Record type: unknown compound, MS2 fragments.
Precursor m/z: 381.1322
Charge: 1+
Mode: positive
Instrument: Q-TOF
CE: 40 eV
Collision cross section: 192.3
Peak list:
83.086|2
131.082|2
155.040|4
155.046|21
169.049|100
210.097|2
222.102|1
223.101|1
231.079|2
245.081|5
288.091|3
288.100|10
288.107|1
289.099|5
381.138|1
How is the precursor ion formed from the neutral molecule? [M+Na]+
Calc. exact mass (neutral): 358.1430
Which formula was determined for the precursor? C21H18N4NaO2+
Interpreted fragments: 245.081 C15H9N4+, 169.049 C7H6N4Na+, 155.046 C9H8NaO+
m/z 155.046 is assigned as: C9H8NaO+
Precursor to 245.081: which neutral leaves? C6H9NaO2
Candidate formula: C21H18N4O2
From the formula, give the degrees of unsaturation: 15
Groups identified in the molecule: amide, benzene ring, pyridine
Enter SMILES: O=C(NCc1nnc2ccccn12)C(Oc1ccccc1)c1ccccc1
